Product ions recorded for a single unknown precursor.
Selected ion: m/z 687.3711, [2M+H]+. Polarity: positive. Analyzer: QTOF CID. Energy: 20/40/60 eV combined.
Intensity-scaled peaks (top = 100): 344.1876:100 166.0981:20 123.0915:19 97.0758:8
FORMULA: C18H22FN5O
SMILES: CCN(Cc1ccc(C#N)cc1F)C(=O)NC(C)c1cnn(C)c1C
